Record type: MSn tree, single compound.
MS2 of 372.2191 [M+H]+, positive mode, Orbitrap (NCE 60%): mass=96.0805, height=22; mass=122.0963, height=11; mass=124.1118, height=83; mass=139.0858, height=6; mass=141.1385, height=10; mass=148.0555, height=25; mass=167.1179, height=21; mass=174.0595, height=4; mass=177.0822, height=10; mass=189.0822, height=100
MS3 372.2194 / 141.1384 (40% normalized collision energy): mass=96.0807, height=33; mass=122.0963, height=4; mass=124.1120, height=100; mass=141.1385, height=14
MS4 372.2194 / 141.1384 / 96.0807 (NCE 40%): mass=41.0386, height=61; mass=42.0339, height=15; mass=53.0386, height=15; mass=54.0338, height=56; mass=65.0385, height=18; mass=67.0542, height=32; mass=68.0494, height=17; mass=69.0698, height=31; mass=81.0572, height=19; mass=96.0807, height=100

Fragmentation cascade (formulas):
C20H27FN5O+, minus C12H10FN3O gives C8H17N2+, minus C2H7N gives C6H10N+
What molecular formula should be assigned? C20H26FN5O
Annotation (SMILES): Cc1nn(-c2ccc(F)cc2)cc1CNC(=O)NC1CCN2CCCCC12
What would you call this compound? 3-{[1-(4-fluorophenyl)-3-methyl-1H-pyrazol-4-yl]methyl}-1-(octahydroindolizin-1-yl)urea
